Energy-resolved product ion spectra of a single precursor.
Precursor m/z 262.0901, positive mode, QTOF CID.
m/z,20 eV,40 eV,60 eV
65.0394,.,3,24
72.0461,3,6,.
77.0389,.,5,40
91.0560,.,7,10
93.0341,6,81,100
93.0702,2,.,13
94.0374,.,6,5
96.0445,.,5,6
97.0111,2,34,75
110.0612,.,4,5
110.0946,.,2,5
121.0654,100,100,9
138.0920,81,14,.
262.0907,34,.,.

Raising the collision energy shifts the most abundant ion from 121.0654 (C8H9O+) to 93.0341 (C6H5O+).
adduct	[M+H-H2O]+
fragments	138.0920 C8H12NO+; 121.0654 C8H9O+; 97.0111 C5H5S+; 93.0702 C7H9+; 93.0341 C6H5O+; 77.0389 C6H5+; 65.0394 C5H5+
formula	C14H17NO3S
smiles	c1cscc1CC(=O)NC1C2CCC(C2)C1C(=O)O
